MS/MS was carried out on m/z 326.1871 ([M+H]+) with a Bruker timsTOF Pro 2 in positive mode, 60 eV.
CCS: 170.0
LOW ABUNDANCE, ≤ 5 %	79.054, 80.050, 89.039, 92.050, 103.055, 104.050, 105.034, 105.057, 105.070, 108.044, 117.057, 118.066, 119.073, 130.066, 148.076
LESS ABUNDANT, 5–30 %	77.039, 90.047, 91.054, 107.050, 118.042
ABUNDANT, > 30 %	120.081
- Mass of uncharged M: 325.1790
- What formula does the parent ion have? C19H24N3O2+
- Assigned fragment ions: 120.081 C8H10N+; 107.050 C7H7O+; 91.054 C7H7+; 90.047 C7H6+; 77.039 C6H5+
- Formula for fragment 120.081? C8H10N+
- What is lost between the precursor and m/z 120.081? C11H14N2O2
- List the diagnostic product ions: 105.034 = benzoyl; 91.054 = benzyl/tropylium; 77.039 = phenyl
- Which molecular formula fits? C19H23N3O2
- RDB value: 10
- Functional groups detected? amide, secondary amine, benzene ring, pyridine
- Tentative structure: CNC(=O)c1ccc(CNC2CCCOC2c2ccncc2)cc1
